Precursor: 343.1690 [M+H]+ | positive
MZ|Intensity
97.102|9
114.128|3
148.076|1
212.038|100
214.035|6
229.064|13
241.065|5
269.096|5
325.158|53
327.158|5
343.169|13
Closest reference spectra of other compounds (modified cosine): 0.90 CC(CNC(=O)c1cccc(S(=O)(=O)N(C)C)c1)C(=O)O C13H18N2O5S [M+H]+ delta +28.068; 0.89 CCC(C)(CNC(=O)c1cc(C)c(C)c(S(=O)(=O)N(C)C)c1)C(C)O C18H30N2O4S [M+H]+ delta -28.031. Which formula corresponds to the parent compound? C16H26N2O4S. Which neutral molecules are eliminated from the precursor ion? H2O (water) to 325.158. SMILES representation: CCNS(=O)(=O)c1ccc(C(=O)NCC(O)CC(C)(C)C)cc1. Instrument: Bruker timsTOF Pro 2. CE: 20 eV. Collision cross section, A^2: 192.3.
